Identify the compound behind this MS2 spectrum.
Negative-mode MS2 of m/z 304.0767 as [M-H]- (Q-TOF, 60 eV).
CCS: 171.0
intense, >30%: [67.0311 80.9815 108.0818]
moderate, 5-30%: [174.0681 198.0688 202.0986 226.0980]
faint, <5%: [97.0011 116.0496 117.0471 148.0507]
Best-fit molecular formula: C14H15N3O3S
Functional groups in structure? carboxylic acid, amide, thiophene, pyrazole
Name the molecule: 5-[1-(cyclobutylmethyl)-1H-pyrazole-5-amido]thiophene-3-carboxylic acid
Structure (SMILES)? c1(NC(=O)c2ccnn2CC2CCC2)cc(C(=O)O)cs1
